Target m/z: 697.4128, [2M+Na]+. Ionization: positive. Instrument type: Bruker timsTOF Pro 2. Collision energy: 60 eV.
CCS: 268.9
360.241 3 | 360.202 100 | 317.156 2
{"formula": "C16H27N5O3"}
